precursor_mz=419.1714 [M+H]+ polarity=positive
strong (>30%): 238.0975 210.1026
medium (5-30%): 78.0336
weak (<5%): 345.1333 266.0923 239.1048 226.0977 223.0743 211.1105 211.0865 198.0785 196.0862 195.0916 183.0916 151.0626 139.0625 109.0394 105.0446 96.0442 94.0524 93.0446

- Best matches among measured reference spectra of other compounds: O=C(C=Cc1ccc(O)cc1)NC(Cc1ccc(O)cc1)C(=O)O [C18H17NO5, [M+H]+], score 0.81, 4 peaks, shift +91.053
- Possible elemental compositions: C23H22N4O4 (0.0 ppm), C11H22F4N10OS (+1.5 ppm), C17H28Cl2N6O2 (-2.3 ppm); 81 CHNOPSFCl formulas within 5 ppm
- Formula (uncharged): C23H22N4O4
- Formula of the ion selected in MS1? C23H23N4O4+
- Key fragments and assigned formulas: 238.0975 C14H12N3O+, 226.0977 C13H12N3O+, 210.1026 C13H12N3+
- Best-matching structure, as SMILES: COc1ccc(OC)c(NC(=O)Cn2c(=O)n(-c3ccc(C)cc3)c3ncccc32)c1
- Name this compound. N-(2,5-DIMETHOXYPHENYL)-2-[3-(4-METHYLPHENYL)-2-OXO-1H,2H,3H-IMIDAZO[4,5-B]PYRIDIN-1-YL]ACETAMIDE
- Which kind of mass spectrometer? Orbitrap ID-X
- Energy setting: 60% (normalized)
